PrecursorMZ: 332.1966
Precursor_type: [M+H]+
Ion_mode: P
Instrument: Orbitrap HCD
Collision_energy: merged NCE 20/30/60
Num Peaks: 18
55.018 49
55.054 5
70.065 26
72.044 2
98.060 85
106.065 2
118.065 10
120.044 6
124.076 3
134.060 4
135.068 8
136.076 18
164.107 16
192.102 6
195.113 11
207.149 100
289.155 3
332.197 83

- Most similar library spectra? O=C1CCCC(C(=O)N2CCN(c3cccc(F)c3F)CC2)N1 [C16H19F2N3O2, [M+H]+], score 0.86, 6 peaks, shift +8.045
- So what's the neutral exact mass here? 331.1896
- Based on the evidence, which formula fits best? C18H25N3O3
- Molecular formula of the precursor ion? C18H26N3O3+
- Fragment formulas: 207.149 C12H19N2O+, 195.113 C10H15N2O2+, 164.107 C10H14NO+, 136.076 C8H10NO+, 118.065 C8H8N+, 98.060 C5H8NO+, 70.065 C4H8N+, 55.018 C3H3O+
- Substructures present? amide, lactam, aniline nitrogen, benzene ring, piperazine
- Structure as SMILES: CCOc1ccccc1N1CCN(C(=O)C2CCCC(=O)N2)CC1
